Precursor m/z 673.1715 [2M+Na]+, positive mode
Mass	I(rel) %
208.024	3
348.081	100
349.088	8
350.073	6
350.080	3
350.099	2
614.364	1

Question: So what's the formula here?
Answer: C14H19N3O2S2
Question: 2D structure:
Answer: Cc1cc(NC(=O)C(C)SCc2csc(C(C)C)n2)on1
Question: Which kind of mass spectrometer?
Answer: Bruker timsTOF Pro 2
Question: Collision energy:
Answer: 20/40 eV combined
Question: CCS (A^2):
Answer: 256.4
